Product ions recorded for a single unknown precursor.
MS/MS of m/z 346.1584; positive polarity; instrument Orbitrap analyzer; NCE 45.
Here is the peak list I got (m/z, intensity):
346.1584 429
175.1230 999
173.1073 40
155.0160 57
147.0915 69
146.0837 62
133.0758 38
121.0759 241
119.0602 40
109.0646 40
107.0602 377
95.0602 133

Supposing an [M+H]+ ion, M works out to 346.1584 - 1.0073 = 345.1511 Da.
Tolerance 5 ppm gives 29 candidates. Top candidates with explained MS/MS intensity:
C18H23N3O2S +0.1 ppm, 100%
C16H17F2N7 -0.7 ppm, 98%
C15H21F2N3O4 +3.2 ppm, 97%
C15H24FN3O3S -3.2 ppm, 100%
C13H18F3N7O -4.0 ppm, 100%
Coverage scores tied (C18H23N3O2S, C13H18F3N7O); formula set to C18H23N3O2S (+0.1 ppm, RDBE 9).
The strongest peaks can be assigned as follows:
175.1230 C11H15N2+, loss of C7H9NO2S
147.0915 C9H11N2+, loss of C9H13NO2S
121.0759 C7H9N2+, loss of C11H15NO2S
107.0602 C6H7N2+, loss of C12H17NO2S
95.0602 C5H7N2+, loss of C13H17NO2S
It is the C18H23N3O2S compound drawn as Cc1cccc(S(=O)(=O)NCC2CCN(c3ccccn3)CC2)c1.
